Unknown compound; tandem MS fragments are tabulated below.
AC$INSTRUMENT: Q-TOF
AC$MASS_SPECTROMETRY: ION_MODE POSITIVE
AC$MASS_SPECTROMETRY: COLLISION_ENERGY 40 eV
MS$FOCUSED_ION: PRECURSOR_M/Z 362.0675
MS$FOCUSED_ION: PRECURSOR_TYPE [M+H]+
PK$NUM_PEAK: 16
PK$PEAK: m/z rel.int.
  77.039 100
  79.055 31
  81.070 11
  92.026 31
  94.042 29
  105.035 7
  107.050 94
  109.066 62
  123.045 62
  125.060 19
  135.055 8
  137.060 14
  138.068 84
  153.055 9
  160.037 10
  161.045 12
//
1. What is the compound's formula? C15H14F3NO4S
2. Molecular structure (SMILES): COc1ccc(OC)c(S(=O)(=O)Nc2ccccc2C(F)(F)F)c1
